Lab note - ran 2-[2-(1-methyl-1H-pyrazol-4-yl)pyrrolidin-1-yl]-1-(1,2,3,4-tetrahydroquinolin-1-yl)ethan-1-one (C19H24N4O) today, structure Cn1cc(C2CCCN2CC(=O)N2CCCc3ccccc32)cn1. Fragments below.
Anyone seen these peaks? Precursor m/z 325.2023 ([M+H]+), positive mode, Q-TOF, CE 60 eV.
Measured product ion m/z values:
         m/z    INTENSITY
     77.0387         0.06
     82.0654         0.08
     93.0576         0.11
     94.0652         0.19
     95.0607         1.00
    106.0655         0.11
    108.0809         0.12
    118.0657         0.09
    119.0613         0.07
    120.0684         0.08
    133.0765         0.11
    135.0923         0.39
